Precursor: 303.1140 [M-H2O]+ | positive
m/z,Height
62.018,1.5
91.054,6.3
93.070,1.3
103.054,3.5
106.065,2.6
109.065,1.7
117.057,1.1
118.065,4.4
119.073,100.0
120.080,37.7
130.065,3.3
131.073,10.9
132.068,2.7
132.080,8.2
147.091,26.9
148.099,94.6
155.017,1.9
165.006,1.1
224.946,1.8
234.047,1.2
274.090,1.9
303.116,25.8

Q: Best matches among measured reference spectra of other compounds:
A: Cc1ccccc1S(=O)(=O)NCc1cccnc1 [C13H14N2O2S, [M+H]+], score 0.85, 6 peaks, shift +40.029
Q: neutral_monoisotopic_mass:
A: 321.1259
Q: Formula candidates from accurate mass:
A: C9H19F4N5OS (+1.5 ppm), C7H22ClFN7O2P (+1.9 ppm), C14H19N5O2S (-2.6 ppm), C15H20N3O3P (+2.8 ppm), C12H13F2N9 (-3.4 ppm); 24 CHNOPSFCl formulas within 5 ppm
Q: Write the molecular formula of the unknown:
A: C14H19N5O2S
Q: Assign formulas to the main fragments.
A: 148.099 C9H12N2+, 147.091 C9H11N2+
Q: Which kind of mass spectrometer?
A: Orbitrap ID-X
Q: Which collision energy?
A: stepped or merged NCE 20/30/60
